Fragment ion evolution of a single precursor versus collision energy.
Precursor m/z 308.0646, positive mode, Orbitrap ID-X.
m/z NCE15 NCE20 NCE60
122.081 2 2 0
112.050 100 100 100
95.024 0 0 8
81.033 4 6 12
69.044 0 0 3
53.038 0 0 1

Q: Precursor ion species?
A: [M+H]+
Q: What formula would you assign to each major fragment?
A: 112.050 C4H6N3O+, 81.033 C5H5O+
Q: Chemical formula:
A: C9H14N3O7P
Q: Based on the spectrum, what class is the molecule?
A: Pyrimidine nucleotides
Q: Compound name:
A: [(2R,3S,5R)-3-hydroxy-5-(2-hydroxy-4-iminopyrimidin-1-yl)oxolan-2-yl]methyl dihydrogen phosphate
Q: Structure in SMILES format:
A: Nc1ccn(C2CC(O)C(COP(=O)(O)O)O2)c(=O)n1
Q: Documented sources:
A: Escherichia coli
